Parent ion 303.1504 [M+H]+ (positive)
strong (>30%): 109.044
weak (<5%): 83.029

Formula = C17H19FN2O2
Precursor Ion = C17H20FN2O2+
Diagnostic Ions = 109.044 = fluorobenzyl
Groups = amide; secondary amine; benzene ring; aryl fluoride
Smiles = c1cc(OCc2cccc(F)c2)ccc1CNC(C)C(N)=O
Name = Safinamide
Instrument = Orbitrap ID-X
Collision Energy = NCE 60%
